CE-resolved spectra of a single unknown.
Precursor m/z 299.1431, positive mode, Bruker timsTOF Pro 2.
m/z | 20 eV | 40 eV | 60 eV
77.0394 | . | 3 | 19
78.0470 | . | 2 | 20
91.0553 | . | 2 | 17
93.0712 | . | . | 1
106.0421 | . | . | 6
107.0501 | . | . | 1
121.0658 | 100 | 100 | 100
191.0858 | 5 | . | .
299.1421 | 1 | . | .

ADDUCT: [M+H]+
FORMULA: C14H22N2O3S
SMILES: COc1ccc(CNS(=O)(=O)N2CCCCC2C)cc1
